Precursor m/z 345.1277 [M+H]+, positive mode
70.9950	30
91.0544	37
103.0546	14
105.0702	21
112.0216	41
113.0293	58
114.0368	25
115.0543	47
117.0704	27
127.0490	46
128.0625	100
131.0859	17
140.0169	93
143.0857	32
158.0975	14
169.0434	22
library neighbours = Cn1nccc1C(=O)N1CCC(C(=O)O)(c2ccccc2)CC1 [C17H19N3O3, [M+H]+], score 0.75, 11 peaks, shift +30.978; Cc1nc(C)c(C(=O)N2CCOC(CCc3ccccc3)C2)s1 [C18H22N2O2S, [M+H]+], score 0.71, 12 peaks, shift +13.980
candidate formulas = C14H19F2N4O2P (-2.7 ppm), C18H20N2O3S (+2.8 ppm), C10H18F6N2O4 (+9.7 ppm); 82 CHNOPSFCl formulas within 10 ppm
formula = C18H20N2O3S
rdbe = 10
name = 1-(2,4-dimethyl-1,3-thiazole-5-carbonyl)-4-phenylpiperidine-4-carboxylic acid
smiles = Cc1nc(C)c(C(=O)N2CCC(C(=O)O)(c3ccccc3)CC2)s1
instrument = Bruker timsTOF Pro 2
collision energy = 60 eV
ccs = 186.5
